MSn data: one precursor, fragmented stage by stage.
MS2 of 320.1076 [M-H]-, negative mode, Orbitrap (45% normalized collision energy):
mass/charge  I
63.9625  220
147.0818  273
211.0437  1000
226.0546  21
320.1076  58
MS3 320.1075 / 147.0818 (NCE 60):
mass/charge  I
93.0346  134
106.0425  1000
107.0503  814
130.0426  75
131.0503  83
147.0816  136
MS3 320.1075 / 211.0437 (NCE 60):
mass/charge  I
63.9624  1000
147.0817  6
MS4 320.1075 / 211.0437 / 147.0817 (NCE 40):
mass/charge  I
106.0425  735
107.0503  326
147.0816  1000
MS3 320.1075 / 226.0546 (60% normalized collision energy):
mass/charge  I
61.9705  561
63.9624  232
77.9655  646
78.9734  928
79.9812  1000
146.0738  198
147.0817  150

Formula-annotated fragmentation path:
C15H18N3O3S-, minus C5H7N3O2S gives C10H11O-
C15H18N3O3S-, minus C5H7N3 gives C10H11O3S-, minus O2S gives C10H11O-
C15H18N3O3S-, minus C5H6N2 gives C10H12NO3S-
- Proposed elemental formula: C15H19N3O3S
- Canonical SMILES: Cc1n[nH]c(C)c1NS(=O)(=O)c1ccc2c(c1)CC(C)(C)O2
